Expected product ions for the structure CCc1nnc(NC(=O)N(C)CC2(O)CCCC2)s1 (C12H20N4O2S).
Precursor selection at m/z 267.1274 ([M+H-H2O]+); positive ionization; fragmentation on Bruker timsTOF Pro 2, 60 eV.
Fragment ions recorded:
(69.009 m/z, 100) C2HN2O+; (70.064 m/z, 2) C4H8N+; (75.003 m/z, 3); (77.038 m/z, 24); (79.054 m/z, 26) C6H7+; (81.070 m/z, 26) C6H9+; (84.985 m/z, 19) C2HN2S+; (85.970 m/z, 9); (88.021 m/z, 18); (100.980 m/z, 27); (110.097 m/z, 2) C7H12N+; (112.113 m/z, 2) C7H14N+; (113.017 m/z, 34) C4H5N2S+; (140.998 m/z, 4) C4H3N3OS+; (156.023 m/z, 24) C5H6N3OS+
Collision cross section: 159.2
